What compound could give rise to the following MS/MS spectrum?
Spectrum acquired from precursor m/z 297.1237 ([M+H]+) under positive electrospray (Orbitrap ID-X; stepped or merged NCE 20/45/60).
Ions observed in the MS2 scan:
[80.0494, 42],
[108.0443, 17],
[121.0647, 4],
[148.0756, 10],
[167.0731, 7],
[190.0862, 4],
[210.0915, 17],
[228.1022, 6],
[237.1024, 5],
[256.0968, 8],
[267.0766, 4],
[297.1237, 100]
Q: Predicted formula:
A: C17H16N2O3
Q: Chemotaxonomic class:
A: Benzenoids > Phenols > 1-hydroxy-4-unsubstituted benzenoids
Q: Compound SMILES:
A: Cc1noc(C)c1-c1cc(O)cc(C(O)c2cccnc2)c1
Q: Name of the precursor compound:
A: OXFBD04
